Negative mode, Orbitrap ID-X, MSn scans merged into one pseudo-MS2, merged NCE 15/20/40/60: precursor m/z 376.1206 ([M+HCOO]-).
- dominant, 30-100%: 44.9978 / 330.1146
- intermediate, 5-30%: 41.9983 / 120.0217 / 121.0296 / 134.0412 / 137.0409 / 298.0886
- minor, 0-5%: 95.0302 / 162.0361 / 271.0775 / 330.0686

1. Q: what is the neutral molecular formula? C18H18FNO4
2. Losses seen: CH2O2 (formic acid from the adduct) to 330.1146
3. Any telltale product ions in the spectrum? 41.9983 = cyanate
4. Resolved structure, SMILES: COC(=O)c1ccc(C(=O)NCC(OC)c2cccc(F)c2)cc1
